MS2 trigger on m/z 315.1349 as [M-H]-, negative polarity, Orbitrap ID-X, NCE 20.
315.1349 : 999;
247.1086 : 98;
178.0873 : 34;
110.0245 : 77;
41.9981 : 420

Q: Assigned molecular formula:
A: C17H20N2O4
Q: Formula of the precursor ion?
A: C17H19N2O4-
Q: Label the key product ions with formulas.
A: 247.1086 C13H15N2O3-, 178.0873 C10H12NO2-, 110.0245 C5H4NO2-, 41.9981 CNO-
Q: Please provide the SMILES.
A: CCCOc1cccc(C(=O)NCCNC(=O)c2ccco2)c1
